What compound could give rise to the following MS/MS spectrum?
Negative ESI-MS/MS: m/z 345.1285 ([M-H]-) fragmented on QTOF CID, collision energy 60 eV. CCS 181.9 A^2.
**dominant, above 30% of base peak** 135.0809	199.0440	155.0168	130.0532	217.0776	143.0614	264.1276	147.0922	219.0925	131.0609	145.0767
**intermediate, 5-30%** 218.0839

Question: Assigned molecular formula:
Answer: C18H22N2O3S
Question: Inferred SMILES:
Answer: CCOCc1cccc(S(=O)(=O)Nc2cccc3c2CN(C)C3)c1
